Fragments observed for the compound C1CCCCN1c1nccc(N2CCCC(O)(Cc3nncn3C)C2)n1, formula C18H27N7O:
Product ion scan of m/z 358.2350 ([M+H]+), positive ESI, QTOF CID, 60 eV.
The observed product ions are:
strong (>30%): 261.172 205.132
medium (5-30%): 191.130 259.156 231.125 233.141 162.103 193.109
CCS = 182.1
